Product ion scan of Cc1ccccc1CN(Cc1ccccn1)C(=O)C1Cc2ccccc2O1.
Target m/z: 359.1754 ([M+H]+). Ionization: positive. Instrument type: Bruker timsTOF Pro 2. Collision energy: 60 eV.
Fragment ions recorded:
+++ (30-100%) | 105.0704 [C8H9+]
++ (5-30%) | 77.0394 [C6H5+],79.0549 [C6H7+],91.0550 [C7H7+],103.0549 [C8H7+]
+ (0-5%) | 92.0512 [C6H6N+]
CCS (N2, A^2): 183.6
